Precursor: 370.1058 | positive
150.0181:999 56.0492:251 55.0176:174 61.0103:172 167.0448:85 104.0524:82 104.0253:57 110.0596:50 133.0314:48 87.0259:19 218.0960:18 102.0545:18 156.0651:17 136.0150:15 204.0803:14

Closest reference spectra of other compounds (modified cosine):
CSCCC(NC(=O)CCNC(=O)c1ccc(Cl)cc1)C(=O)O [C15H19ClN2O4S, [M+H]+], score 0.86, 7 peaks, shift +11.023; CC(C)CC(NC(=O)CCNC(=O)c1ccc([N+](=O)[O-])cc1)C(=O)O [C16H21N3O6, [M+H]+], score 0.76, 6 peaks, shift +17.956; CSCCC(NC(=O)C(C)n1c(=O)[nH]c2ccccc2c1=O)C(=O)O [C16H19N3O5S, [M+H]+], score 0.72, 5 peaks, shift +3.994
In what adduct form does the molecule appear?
[M+H]+
Top-ranked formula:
C15H19N3O6S
Product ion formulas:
167.0448 C7H7N2O3+; 150.0181 C7H4NO3+; 133.0314 C5H9O2S+; 110.0596 C6H8NO+; 104.0524 C4H10NS+; 61.0103 C2H5S+; 56.0492 C3H6N+; 55.0176 C3H3O+
Please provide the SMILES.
CSCCC(NC(=O)CCNC(=O)c1ccc([N+](=O)[O-])cc1)C(=O)O
MS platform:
Orbitrap ID-X
Energy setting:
NCE 60%
